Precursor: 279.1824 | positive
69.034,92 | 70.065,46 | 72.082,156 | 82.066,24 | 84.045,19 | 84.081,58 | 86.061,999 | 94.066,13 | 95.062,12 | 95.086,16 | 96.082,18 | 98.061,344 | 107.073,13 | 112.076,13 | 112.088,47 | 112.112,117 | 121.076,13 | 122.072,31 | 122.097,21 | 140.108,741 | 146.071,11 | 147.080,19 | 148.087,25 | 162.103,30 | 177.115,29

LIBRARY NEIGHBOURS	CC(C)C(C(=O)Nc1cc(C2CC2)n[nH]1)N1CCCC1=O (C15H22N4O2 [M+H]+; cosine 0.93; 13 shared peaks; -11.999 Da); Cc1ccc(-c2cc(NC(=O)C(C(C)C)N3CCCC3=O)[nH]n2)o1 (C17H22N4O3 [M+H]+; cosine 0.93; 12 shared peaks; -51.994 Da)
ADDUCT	[M+H]+
FORMULA	C14H22N4O2
FRAGMENTS	140.108 C8H14NO+, 98.061 C5H8NO+, 86.061 C4H8NO+
DIAGNOSTIC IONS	72.082 = valine immonium, 70.065 = pyrrolinium (proline/pyrrolidine immonium)
SMILES	Cc1cc(NC(=O)C(C(C)C)N2CCCC2=O)nn1C
INSTRUMENT	Bruker timsTOF Pro 2
COLLISION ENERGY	60 eV
CCS	166.7
